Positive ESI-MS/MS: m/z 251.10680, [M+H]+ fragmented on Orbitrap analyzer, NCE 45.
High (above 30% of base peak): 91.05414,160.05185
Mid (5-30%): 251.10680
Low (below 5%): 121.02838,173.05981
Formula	C17H14O2
Np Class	Polyketides > Chromanes
Smiles	O=c1cc(CCc2ccccc2)oc2ccccc12
Name	2-(2-Phenylethyl)chromone
Main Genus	Aquilaria
